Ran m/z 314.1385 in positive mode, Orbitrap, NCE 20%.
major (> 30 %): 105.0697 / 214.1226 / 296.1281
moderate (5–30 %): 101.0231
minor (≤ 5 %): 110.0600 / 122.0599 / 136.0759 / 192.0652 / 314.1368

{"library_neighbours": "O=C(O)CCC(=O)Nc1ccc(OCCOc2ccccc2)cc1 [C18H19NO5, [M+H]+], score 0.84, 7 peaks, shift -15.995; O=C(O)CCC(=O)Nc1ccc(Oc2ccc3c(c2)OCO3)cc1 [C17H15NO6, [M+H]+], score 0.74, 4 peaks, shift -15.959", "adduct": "[M+H]+", "neutral_mass": "313.1314", "formula": "C18H19NO4", "precursor_ion": "C18H20NO4+", "smiles": "O=C(O)CCC(=O)Nc1cccc(OCCc2ccccc2)c1", "name": "4-oxo-4-[3-(2-phenylethoxy)anilino]butanoic acid"}
